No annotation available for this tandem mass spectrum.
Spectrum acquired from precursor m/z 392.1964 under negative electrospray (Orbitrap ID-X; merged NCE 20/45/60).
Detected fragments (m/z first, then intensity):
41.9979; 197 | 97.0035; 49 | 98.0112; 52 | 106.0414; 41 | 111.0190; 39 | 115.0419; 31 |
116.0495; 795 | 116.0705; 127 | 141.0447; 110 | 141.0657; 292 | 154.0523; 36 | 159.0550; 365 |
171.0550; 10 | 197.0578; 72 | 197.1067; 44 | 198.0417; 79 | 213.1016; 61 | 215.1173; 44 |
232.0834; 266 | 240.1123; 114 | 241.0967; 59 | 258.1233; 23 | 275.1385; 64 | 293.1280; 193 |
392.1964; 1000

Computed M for [M-H]-: 392.1964 + 1.0073 = 393.2037
For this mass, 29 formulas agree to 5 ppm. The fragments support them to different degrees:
C16H24FN9O2 -0.1 ppm, 90%
C17H28N7O2P -1.4 ppm, 98%
C18H28ClN7O -1.8 ppm, 80%
C13H25F2N9O3 -3.0 ppm, 80%
C23H27N3O3 -4.0 ppm, 100%
Top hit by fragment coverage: C23H27N3O3 [-4.0 ppm, RDBE 12]
Sub-formulas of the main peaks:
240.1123 C14H14N3O-, loss of C9H12O2
232.0834 C12H12N2O3-, loss of C11H14N
159.0550 C9H7N2O-, loss of C14H19NO2
141.0657 C6H9N2O2-, loss of C17H17NO
141.0447 C9H5N2-, loss of C14H21NO3
116.0495 C8H6N-, loss of C15H20N2O3
41.9979 CNO-, loss of C22H26N2O2; cyanate
Which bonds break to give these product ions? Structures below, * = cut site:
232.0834 *C(=O)NC(*)C(=O)NCCc1ccc(OC)cc1
159.0550 *NC(=O)c1cc2ccccc2[nH]1
141.0657 *NC(=O)C(NC(*)=O)C(C)C
116.0495 *c1cc2ccccc2[nH]1
The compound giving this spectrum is EiM08-08651, C23H27N3O3, SMILES c12ccccc1cc(C(=O)NC(C(=O)NCCc1ccc(OC)cc1)C(C)C)[nH]2.
